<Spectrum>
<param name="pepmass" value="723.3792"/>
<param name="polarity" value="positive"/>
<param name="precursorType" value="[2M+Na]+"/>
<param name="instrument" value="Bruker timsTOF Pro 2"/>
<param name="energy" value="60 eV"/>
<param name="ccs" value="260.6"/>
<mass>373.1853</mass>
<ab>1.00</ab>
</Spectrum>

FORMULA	C17H26N4O4
